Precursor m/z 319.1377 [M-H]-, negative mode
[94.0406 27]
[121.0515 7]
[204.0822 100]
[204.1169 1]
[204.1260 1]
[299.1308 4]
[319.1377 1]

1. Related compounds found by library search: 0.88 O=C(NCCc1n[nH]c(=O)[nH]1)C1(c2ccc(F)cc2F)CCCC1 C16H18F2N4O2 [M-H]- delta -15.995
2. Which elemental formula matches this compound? C16H18F2N4O
3. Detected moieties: amide; benzene ring; aryl fluoride
4. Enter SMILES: CC(NC(=O)C1(c2ccc(F)cc2F)CCCC1)c1ncn[nH]1
5. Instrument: Orbitrap ID-X
6. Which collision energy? NCE 20
